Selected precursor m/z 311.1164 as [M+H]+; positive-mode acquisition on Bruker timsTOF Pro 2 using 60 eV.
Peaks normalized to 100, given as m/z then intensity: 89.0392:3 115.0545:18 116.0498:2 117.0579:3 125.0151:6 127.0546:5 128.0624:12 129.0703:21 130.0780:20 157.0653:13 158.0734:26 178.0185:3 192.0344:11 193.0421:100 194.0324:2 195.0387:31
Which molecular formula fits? C15H19ClN2O3. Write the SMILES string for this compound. Cc1cc2c(cc1Cl)C1CC(C)(O2)N(CCCO)C(=O)N1.
